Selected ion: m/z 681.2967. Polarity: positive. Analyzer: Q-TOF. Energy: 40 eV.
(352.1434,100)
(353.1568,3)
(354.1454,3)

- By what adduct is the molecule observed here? [2M+Na]+
- Which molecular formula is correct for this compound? C18H20FN3O2
- Identify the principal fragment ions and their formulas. 352.1434 C18H20FN3NaO2+
